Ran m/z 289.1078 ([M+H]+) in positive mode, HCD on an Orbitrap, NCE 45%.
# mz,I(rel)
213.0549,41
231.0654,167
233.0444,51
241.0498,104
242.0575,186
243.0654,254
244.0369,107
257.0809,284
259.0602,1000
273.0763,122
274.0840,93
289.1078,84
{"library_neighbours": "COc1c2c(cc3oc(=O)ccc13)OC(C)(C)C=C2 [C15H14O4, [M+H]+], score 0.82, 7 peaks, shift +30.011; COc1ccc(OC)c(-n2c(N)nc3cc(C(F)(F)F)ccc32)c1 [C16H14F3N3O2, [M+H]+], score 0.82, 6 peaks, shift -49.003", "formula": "C16H16O5", "neutral_losses": "CH4O (methanol) to 257.0809", "class": "Pyranocoumarins", "np_class": "Shikimates and Phenylpropanoids / Coumarins / Pyranocoumarins", "groups": "methoxy, benzene ring", "smiles": "COc1c2c(c(OC)c3oc(=O)ccc13)OC(C)(C)C=C2", "name": "Racemosin", "main_genus": "Atalantia"}
